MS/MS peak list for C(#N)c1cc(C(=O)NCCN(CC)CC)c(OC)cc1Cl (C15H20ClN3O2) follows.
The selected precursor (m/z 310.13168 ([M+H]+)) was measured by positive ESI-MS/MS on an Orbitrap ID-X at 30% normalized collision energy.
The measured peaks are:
# +++ [above 30% of base peak]
237.04261 [C11H10ClN2O2+]
# ++ [5-30%]
74.09637 [C4H12N+]; 194.00050 [C9H5ClNO2+]
# + [below 5%]
310.13210 [C15H21ClN3O2+]
